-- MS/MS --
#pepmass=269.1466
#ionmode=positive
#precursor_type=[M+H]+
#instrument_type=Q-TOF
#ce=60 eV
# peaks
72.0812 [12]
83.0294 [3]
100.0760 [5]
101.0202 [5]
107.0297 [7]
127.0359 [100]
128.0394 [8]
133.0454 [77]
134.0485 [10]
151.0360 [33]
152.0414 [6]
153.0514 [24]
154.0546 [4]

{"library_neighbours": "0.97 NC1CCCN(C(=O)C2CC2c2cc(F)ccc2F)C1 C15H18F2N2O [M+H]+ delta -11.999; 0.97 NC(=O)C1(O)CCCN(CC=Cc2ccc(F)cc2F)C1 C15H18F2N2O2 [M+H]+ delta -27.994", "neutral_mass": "268.1387", "formula": "C14H18F2N2O", "precursor_ion": "C14H19F2N2O+", "fragments": "153.0514 C9H7F2+; 151.0360 C9H5F2+; 127.0359 C7H5F2+; 107.0297 C7H4F+; 100.0760 C5H10NO+; 72.0812 C4H10N+", "smiles": "CC(C)(CNC1CCc2c(F)cc(F)cc21)C(N)=O", "name": "3-[(4,6-difluoro-2,3-dihydro-1H-inden-1-yl)amino]-2,2-dimethylpropanamide"}
